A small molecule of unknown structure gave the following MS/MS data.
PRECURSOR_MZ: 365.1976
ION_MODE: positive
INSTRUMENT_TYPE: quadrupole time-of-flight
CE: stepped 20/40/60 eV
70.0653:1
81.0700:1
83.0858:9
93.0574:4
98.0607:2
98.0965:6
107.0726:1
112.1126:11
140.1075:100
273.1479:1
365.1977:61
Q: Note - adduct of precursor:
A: [M+H]+
Q: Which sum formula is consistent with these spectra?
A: C21H24N4O2
Q: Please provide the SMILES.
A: CC1CC(c2nc(-c3ccc(OCc4cccnc4)cc3)no2)CCN1C
